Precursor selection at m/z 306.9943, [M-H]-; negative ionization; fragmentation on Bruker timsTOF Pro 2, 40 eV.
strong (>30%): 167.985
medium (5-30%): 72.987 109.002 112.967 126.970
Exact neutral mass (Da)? 308.0013
What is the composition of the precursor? C9H6F3N4OS2-
Propose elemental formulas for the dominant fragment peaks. 167.985 C3HF3N3S-
m/z 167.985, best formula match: C3HF3N3S-
What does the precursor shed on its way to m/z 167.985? C6H5NOS
Suggest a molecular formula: C9H7F3N4OS2
How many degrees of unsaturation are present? 7
Structural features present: urea, thiophene, trifluoromethyl
Suggested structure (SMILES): O=C(NCc1cccs1)Nc1nnc(C(F)(F)F)s1
